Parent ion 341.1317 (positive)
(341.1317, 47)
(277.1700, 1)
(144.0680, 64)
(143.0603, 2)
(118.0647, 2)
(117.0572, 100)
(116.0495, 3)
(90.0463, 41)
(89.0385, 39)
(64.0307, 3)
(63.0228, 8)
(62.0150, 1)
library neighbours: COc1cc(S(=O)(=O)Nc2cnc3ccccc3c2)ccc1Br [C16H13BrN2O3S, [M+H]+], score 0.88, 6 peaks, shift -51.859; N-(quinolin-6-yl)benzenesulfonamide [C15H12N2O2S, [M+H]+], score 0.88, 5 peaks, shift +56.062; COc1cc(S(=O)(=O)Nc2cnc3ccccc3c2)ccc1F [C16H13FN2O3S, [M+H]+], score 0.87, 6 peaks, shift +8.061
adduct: [M+H]+
formula: C19H20N2O2S
precursor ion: C19H21N2O2S+
fragments: 144.0680 C9H8N2+
rdbe: 11
groups: sulfonamide; benzene ring; pyridine
smiles: Cc1cc(C)c(C)c(S(=O)(=O)Nc2cnc3ccccc3c2)c1C
name: 2,3,5,6-tetramethyl-N-(quinolin-3-yl)benzene-1-sulfonamide
instrument: Orbitrap ID-X, MSn scans merged into one pseudo-MS2
collision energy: merged NCE 20/40/45/60
